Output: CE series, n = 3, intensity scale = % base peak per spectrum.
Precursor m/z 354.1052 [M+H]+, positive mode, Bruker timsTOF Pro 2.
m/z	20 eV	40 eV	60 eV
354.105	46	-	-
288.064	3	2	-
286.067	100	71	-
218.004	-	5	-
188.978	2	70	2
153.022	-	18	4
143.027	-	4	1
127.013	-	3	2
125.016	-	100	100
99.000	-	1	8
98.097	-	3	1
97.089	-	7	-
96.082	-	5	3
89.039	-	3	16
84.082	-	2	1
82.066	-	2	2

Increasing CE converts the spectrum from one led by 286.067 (C13H17ClNO2S+) to one led by 125.016 (C7H6Cl+).
Fragments: 286.067 C13H17ClNO2S+, 188.978 C7H6ClO2S+, 125.016 C7H6Cl+, 89.039 C7H5+
Formula: C16H20ClN3O2S
Smiles: Cc1ccc(S(=O)(=O)N2CCC(Cn3cccn3)CC2)cc1Cl
